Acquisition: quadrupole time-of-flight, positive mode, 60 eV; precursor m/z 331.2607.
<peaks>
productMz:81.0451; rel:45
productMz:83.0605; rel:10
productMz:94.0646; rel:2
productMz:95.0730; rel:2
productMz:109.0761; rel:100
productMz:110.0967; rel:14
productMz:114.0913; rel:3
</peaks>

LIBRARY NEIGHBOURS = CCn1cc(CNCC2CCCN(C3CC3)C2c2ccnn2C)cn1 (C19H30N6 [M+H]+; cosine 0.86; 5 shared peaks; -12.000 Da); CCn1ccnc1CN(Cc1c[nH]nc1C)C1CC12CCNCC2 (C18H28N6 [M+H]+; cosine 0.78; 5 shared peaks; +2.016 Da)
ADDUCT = [M+H]+
CANDIDATE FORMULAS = C20H33F3 (0.0 ppm), C18H30N6 (+0.7 ppm), C17H34N2O4 (+4.7 ppm), C22H34O2 (-7.4 ppm), C15H34N6S (-9.5 ppm); 8 CHNOPSFCl formulas within 10 ppm
FORMULA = C18H30N6
GROUPS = tertiary amine, piperidine, imidazole, pyrazole
SMILES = CN1CCCC(CN(C)Cc2cnn(CC)c2)C1c1cncn1C
